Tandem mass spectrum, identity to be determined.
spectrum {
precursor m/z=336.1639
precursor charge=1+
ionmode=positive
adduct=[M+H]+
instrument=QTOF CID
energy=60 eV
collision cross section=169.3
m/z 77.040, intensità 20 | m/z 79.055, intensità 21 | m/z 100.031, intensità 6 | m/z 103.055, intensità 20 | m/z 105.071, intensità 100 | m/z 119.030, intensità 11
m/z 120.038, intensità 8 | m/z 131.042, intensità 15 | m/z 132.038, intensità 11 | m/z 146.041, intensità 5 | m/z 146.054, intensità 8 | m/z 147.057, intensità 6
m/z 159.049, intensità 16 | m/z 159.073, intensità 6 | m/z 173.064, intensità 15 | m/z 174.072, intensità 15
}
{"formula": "C16H19F2N5O", "smiles": "Cc1cccc(CNC(=O)CN2CCn3c(nnc3C(F)F)C2)c1"}
